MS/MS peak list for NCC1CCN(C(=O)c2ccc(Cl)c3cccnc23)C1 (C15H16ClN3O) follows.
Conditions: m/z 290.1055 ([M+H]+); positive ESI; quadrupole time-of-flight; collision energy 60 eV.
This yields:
strong (>30%)	126.035 [C9H4N+], 127.042 [C9H5N+], 162.011 [C9H5ClN+]
medium (5-30%)	99.024, 135.001, 190.006 [C10H5ClNO+]
weak (<5%)	100.019, 154.040
